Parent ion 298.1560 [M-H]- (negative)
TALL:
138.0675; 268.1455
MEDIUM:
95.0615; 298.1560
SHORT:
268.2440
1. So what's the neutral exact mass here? 299.1634
2. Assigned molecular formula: C17H21N3O2
3. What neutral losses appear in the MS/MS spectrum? CH2O (formaldehyde) to 268.1455
4. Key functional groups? amide; alcohol; benzene ring; pyrrolidine; pyrazole
5. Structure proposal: Cc1[nH]nc(C(=O)N2CCC(CO)(c3ccccc3)C2)c1C
6. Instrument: Bruker timsTOF Pro 2
7. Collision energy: 20/40/60 eV combined
8. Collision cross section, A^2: 175.7
